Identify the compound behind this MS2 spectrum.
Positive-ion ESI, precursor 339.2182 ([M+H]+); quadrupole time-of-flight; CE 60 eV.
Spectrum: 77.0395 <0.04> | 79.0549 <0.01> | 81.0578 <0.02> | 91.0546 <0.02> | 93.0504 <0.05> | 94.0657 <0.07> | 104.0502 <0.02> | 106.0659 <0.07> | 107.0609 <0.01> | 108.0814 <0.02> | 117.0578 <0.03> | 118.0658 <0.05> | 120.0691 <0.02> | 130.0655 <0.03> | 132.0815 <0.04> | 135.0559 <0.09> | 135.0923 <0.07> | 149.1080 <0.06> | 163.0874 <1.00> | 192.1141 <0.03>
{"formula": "C20H26N4O", "smiles": "C1(Nc2ccccc2)CCCN(C(=O)c2c3c(nn2C)CCCC3)C1", "name": "1-(2-methyl-4,5,6,7-tetrahydro-2H-indazole-3-carbonyl)-N-phenylpiperidin-3-amine"}
